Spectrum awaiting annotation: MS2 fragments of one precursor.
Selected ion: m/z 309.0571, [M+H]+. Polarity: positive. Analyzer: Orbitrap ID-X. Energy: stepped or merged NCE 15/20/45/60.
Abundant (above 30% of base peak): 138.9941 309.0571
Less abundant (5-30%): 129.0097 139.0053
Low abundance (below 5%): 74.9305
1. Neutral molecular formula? C13H13ClN4OS
2. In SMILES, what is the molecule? CSc1nnc2n1CCCN2C(=O)c1ccc(Cl)cc1
